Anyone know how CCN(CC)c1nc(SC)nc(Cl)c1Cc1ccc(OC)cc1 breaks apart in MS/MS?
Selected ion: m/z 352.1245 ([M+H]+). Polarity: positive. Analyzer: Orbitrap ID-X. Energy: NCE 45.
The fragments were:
74.006 (5), 107.060 (6), 115.006 (4), 116.026 (3), 121.065 (20), 125.071 (4), 135.080 (3), 143.037 (11), 171.069 (11), 172.994 (3), 189.025 (57), 216.036 (100), 244.067 (33), 324.093 (3), 352.124 (6)
